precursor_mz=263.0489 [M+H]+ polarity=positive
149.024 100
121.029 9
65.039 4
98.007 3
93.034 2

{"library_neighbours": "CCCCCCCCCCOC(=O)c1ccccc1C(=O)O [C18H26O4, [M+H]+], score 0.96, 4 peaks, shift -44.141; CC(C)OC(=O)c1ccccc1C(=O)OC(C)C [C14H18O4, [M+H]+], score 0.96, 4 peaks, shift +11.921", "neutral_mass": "262.0412", "formula": "C12H10N2O3S", "precursor_ion": "C12H11N2O3S+", "fragments": "149.024 C8H5O3+; 121.029 C7H5O2+; 98.007 C4H4NS+; 65.039 C5H5+", "groups": "amide; benzene ring; thiazole", "smiles": "O=C(NCc1nccs1)c1cccc2c1OCO2", "instrument": "Bruker timsTOF Pro 2", "collision_energy": "40 eV", "ccs": "156.2"}
